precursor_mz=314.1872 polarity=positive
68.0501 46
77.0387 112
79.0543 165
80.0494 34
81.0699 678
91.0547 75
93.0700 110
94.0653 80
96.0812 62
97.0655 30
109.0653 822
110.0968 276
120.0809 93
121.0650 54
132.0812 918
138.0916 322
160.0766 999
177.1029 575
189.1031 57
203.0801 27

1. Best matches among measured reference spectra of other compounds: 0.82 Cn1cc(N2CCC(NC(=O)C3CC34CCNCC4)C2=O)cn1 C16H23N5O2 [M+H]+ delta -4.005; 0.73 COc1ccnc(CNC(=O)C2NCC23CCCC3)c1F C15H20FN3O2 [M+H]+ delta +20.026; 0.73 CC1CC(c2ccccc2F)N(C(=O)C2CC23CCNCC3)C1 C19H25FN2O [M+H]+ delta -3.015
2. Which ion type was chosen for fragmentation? [M+H]+
3. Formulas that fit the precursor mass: C10H25ClFN7O (+1.9 ppm), C18H23N3O2 (+2.9 ppm), C8H21F2N9O2 (+4.1 ppm), C10H28ClN7S (-5.2 ppm), C12H28ClN3O4 (+9.9 ppm); 26 CHNOPSFCl formulas within 10 ppm
4. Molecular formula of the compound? C18H23N3O2
5. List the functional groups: amide; secondary amine; benzene ring; piperidine
6. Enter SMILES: NC(=O)C1Cc2ccccc2N(C(=O)C2CC23CCNCC3)C1
7. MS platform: Bruker timsTOF Pro 2
8. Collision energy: 40 eV
9. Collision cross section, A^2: 169.5
